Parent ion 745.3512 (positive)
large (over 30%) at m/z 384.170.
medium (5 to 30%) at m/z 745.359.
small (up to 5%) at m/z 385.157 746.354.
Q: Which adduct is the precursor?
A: [2M+Na]+
Q: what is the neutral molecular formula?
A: C19H24FN3O3
Q: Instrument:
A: Bruker timsTOF Pro 2
Q: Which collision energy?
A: 20 eV
Q: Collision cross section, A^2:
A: 271.2
